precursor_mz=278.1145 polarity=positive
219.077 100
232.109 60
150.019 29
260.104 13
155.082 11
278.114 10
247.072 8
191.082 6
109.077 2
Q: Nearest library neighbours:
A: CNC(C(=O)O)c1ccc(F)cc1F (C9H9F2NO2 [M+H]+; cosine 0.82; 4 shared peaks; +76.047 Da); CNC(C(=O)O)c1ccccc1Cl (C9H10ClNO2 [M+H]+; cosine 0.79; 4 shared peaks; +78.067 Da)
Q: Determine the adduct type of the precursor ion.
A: [M+H]+
Q: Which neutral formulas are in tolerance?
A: C13H15N3O4 (+3.5 ppm), C10H19ClF3NO2 (+5.7 ppm), C13H15F4NO (-6.3 ppm); 22 CHNOPSFCl formulas within 10 ppm
Q: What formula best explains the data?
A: C13H15N3O4
Q: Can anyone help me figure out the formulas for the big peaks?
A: 260.104 C13H14N3O3+, 247.072 C12H11N2O4+, 232.109 C12H14N3O2+, 219.077 C11H11N2O3+, 191.082 C10H11N2O2+, 155.082 C7H11N2O2+, 150.019 C7H4NO3+
Q: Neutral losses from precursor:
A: H2O (water) to 260.104, CH5N (methylamine) to 247.072, CH2O2 (formic acid (or H2O + CO)) to 232.109
Q: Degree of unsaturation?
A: 8
Q: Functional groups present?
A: carboxylic acid; amide; pyridine; pyrrolidine
Q: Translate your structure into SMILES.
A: CNC(=O)C1CCCN1C(=O)c1ccc(C(=O)O)nc1
Q: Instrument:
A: Bruker timsTOF Pro 2
Q: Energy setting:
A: 20 eV
